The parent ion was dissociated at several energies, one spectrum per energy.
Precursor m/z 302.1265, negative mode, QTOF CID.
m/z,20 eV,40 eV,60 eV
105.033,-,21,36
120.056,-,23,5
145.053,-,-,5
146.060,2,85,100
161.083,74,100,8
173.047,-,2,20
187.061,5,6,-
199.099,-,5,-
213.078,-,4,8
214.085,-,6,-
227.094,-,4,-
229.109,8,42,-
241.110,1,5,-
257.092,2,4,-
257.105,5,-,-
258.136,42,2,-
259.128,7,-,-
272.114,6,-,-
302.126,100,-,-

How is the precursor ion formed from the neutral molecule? [M-H]-
Q: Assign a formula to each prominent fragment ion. 258.136 C13H16N5O-, 229.109 C12H13N4O-, 173.047 C8H5N4O-, 161.083 C8H9N4-
Formula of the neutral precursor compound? C14H17N5O3
Suggested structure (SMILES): Cc1nn(C)c2ncc(NC(=O)NC3(C)CCOC3=O)cc12
